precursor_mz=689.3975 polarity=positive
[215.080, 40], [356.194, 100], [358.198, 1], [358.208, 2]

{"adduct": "[2M+Na]+", "neutral_mass": "333.2052", "formula": "C18H27N3O3", "smiles": "Cc1nc(C(C)(C)C)[nH]c(=O)c1C(=O)NC1CCCC2OCCC12", "instrument": "Bruker timsTOF Pro 2", "collision_energy": "60 eV", "ccs": "275.6"}
